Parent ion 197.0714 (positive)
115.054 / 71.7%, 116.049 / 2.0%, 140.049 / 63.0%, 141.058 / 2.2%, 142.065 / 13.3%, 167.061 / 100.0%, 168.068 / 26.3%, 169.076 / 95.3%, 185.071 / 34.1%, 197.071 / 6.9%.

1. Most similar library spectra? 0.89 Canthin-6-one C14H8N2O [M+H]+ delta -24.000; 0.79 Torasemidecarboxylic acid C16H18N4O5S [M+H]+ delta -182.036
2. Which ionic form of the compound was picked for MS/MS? [M+H]+
3. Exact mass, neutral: 196.0637
4. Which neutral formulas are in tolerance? C4H10ClFN6 (+0.9 ppm), C12H8N2O (+2.3 ppm), C9H9FN2O2 (-3.5 ppm)
5. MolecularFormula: C12H8N2O
6. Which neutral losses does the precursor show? CO (carbon monoxide) to 169.076, CH2O (formaldehyde) to 167.061
7. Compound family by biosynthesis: Alkaloids / Tryptophan alkaloids / Carboline alkaloids
8. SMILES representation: O=Cc1nccc2c1[nH]c1ccccc12
9. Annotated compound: 9H-pyrido[3,4-b]indole-1-carbaldehyde
10. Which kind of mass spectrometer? Orbitrap ID-X
11. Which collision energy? NCE 60
